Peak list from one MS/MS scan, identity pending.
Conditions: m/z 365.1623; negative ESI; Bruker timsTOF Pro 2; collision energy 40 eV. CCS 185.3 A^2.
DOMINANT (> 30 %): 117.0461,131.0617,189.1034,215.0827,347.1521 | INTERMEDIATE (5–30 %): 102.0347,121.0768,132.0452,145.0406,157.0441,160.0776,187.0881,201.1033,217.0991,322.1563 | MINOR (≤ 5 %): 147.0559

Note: [M-H]- assumed; M = 365.1623 + 1.0073 = 366.1696 Da.
10 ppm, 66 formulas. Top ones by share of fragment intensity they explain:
C13H22N10OS -0.8 ppm, 100%
C20H22N4O3 +1.1 ppm, 98%
C17H23FN4O4 -2.1 ppm, 98%
C15H23ClN8O +3.4 ppm, 98%
Fragment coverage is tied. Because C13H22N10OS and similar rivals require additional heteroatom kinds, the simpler C20H22N4O3 is chosen (+1.1 ppm; RDBE 12).
How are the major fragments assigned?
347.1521 C20H19N4O2-, loss of water (H2O)
215.0827 C12H11N2O2-, loss of C8H10N2O
189.1034 C11H13N2O-, loss of C9H8N2O2
131.0617 C8H7N2-, loss of C12H14N2O3
117.0461 C7H5N2-, loss of C13H16N2O3
Structural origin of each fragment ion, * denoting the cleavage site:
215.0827 *C(=O)NCc1cccc(NC(=O)C2CC2)c1
189.1034 *NCc1cccc(NC(=O)C2CC2)c1
117.0461 *NCc1cccc(N*)c1
Taken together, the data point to NC(=O)c1ccccc1NCC(=O)NCc1cccc(NC(=O)C2CC2)c1 (C20H22N4O3).
